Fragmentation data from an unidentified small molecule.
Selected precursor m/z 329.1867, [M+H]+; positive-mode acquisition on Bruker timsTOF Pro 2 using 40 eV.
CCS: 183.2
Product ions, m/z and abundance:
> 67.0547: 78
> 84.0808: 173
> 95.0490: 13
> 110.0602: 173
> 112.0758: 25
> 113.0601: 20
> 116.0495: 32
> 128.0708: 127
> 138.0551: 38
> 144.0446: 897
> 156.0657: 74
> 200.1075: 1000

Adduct [M+H]+ -> M = 329.1867 - 1.0073 = 328.1794 Da
Note: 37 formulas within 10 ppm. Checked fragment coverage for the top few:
C10H26FN6O3P +1.9 ppm, 54%
C19H24N2O3 +2.2 ppm, 100%
C10H29N6O2PS -4.9 ppm, 54%
C12H21FN8O2 +6.9 ppm, 63%
In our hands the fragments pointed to C19H24N2O3: +2.2 ppm, RDBE 9.
Going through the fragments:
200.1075 C13H14NO+, loss of C6H11NO2
156.0657 C7H10NO3+, loss of C12H15N
144.0446 C9H6NO+, loss of C10H19NO2
128.0708 C6H10NO2+, loss of C13H15NO
110.0602 C6H8NO+, loss of C13H17NO2
84.0808 C5H10N+, loss of C14H15NO3; tetrahydropyridinium (piperidine type)
67.0547 C5H7+, loss of C14H18N2O3
Substructure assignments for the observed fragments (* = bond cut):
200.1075 *C(=O)c1cn(CC(C)C)c2ccccc12
156.0657 *C(=O)N1CCC(C(=O)O)CC1
144.0446 *C(=O)c1cn(*)c2ccccc12
128.0708 *N1CCC(C(=O)O)CC1
Match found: C19H24N2O3 / CC(C)Cn1cc(C(=O)N2CCC(C(=O)O)CC2)c2ccccc21
